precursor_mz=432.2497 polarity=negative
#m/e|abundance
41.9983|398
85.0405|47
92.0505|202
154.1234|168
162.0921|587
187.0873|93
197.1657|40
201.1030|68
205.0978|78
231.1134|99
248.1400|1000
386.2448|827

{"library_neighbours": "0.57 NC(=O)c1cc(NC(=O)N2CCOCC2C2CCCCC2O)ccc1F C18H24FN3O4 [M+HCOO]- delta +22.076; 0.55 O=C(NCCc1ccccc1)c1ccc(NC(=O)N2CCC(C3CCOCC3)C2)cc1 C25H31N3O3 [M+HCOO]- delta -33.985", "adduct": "[M+HCOO]-", "formula": "C22H33N3O3", "fragments": "386.2448 C22H32N3O3-; 248.1400 C13H18N3O2-; 162.0921 C10H12NO-", "smiles": "N(CCNC(=O)CCC1CCCCC1)C(=O)c1ccc(NC(=O)C(C)C)cc1", "instrument": "Orbitrap ID-X, MSn scans merged into one pseudo-MS2", "collision_energy": "NCE 15/20/40/60 merged"}
